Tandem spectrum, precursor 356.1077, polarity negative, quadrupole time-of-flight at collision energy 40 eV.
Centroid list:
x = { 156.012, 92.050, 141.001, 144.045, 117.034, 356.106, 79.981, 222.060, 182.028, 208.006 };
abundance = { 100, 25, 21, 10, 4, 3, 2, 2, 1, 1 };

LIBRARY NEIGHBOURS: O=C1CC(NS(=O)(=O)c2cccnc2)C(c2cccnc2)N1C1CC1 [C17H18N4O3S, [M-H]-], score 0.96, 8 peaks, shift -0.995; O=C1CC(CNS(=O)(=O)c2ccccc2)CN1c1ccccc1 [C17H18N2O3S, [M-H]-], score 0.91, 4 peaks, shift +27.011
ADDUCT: [M-H]-
NEUTRAL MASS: 357.1147
FORMULA: C18H19N3O3S
FRAGMENTS: 156.012 C6H6NO2S-, 141.001 C6H5O2S-, 92.050 C6H6N-
SMILES: O=C1CC(NS(=O)(=O)c2ccccc2)C(c2cccnc2)N1C1CC1
